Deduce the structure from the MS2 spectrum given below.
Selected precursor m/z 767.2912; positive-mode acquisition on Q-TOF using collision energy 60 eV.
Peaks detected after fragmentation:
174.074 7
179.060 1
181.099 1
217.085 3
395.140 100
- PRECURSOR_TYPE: [2M+Na]+
- Deduce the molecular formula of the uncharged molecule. C20H24N2O3S
- Functional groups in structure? amide, methoxy, benzene ring, thiazole
- What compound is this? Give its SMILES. COc1ccc2c(c1)C1(CCO2)CC1C(=O)NCc1nc(C(C)C)cs1
